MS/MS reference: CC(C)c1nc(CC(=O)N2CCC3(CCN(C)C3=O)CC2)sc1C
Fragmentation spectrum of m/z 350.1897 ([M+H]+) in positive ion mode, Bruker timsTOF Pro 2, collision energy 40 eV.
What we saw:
> 30 %:
169.134,182.064
5–30 %:
154.069,167.119
